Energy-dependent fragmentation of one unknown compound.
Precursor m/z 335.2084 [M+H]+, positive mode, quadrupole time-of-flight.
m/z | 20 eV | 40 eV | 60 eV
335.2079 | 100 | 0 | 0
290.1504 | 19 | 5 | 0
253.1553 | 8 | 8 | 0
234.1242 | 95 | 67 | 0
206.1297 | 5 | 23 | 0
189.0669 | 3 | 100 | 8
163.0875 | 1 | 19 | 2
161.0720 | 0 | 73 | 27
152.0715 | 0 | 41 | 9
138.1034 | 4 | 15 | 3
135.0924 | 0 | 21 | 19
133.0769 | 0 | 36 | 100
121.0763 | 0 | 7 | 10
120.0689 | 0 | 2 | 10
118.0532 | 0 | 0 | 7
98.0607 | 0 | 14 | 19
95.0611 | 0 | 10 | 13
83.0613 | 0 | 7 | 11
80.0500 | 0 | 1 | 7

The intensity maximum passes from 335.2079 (C17H27N4O3+) at low energy to 133.0769 (C8H9N2+) at high energy.
Based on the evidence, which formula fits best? C17H26N4O3. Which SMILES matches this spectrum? CCN1C(=O)CCC(C(=O)N2CCCCCO2)C1c1nccn1C. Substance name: (5S,6S)-1-ethyl-6-(1-methyl-1H-imidazol-2-yl)-5-(1,2-oxazepane-2-carbonyl)piperidin-2-one.
